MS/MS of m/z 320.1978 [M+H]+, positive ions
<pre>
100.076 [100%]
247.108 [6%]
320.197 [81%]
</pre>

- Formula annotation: C17H25N3O3
- Identify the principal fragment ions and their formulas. 247.108 C13H15N2O3+, 100.076 C5H10NO+
- Losses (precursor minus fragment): C4H11N (diethylamine) to 247.108
- Proper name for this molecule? N,N-diethyl-3-[2-(morpholin-4-yl)acetamido]benzamide
- Inferred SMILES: CCN(CC)C(=O)c1cccc(NC(=O)CN2CCOCC2)c1
- MS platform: Bruker timsTOF Pro 2
- Which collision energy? 20 eV
- CCS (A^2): 178.9
